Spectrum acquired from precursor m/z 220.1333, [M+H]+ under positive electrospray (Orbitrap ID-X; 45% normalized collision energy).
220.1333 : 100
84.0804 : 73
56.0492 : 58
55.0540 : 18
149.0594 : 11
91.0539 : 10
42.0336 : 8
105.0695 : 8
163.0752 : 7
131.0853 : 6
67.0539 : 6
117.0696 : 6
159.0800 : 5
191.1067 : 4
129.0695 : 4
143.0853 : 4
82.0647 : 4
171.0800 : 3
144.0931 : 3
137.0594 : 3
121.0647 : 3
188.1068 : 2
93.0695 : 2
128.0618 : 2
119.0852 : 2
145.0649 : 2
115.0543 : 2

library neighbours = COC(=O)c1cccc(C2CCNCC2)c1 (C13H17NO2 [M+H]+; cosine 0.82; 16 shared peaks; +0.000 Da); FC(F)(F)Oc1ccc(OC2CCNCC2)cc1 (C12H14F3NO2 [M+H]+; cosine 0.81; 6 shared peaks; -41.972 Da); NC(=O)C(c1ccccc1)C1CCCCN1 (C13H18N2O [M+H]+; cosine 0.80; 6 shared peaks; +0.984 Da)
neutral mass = 219.1259
candidate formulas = C13H17NO2 (+0.4 ppm), C8H18ClN5 (+4.3 ppm), C10H18FNO3 (-4.8 ppm); 4 CHNOPSFCl formulas within 5 ppm
formula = C13H17NO2
class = Organoheterocyclic compounds / Piperidines
groups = ester, methoxy, secondary amine, benzene ring, piperidine
smiles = C1CC(c2ccc(C(=O)OC)cc2)CCN1
